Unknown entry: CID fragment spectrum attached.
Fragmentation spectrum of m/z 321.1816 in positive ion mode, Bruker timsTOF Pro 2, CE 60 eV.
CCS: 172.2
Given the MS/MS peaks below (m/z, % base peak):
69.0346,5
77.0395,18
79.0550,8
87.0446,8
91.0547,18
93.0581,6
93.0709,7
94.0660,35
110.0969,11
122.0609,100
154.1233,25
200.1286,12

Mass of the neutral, [M+H]+ basis: 321.1816 - 1.0073 = 320.1743 Da
Formula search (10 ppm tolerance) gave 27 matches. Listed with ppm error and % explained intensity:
C10H24N8O2S +0.1 ppm, 100%
C17H24N2O4 +2.2 ppm, 100%
C11H25N6O3P +5.5 ppm, 100%
C10H21FN8O3 +7.1 ppm, 100%
C12H22F2N6O2 -9.1 ppm, 100%
Parsimony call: C17H24N2O4 (+2.2 ppm, RDBE 7) beats C10H24N8O2S, which covers the fragments equally but needs more heteroatom kinds.
Proposed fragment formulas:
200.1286 C10H18NO3+, loss of C7H7NO
154.1233 C9H16NO+, loss of C8H9NO3
122.0609 C7H8NO+, loss of C10H17NO3
110.0969 C7H12N+, loss of C10H13NO4
94.0660 C6H8N+, loss of C11H17NO4
91.0547 C7H7+, loss of C10H18N2O4
77.0395 C6H5+, loss of C11H20N2O4
Fragmentation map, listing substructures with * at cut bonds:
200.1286 *N1CCC(C2CCC(C(=O)O)O2)CC1
154.1233 *C1CCC(C2CCN(*)CC2)O1
122.0609 *C(=O)c1[nH]c(C)cc1C
94.0660 *c1[nH]c(C)cc1C
Structure: Cc1cc(C)c(C(=O)N2CCC(C3CCC(C(=O)O)O3)CC2)[nH]1 (C17H24N2O4).
